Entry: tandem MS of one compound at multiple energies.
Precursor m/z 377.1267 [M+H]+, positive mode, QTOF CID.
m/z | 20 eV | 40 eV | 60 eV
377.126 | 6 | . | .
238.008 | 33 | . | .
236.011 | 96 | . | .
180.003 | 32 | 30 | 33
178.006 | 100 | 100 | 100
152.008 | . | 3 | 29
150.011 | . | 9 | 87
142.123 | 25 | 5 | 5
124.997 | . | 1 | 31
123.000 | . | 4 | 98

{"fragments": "236.011 C11H7ClNO3+, 178.006 C9H5ClNO+, 150.011 C8H5ClN+, 142.123 C8H16NO+", "formula": "C19H21ClN2O4", "smiles": "O=C(OCC(=O)N1CCOC2CCCCC21)c1cc2cc(Cl)ccc2[nH]1", "name": "2-(octahydro-2H-1,4-benzoxazin-4-yl)-2-oxoethyl 5-chloro-1H-indole-2-carboxylate"}
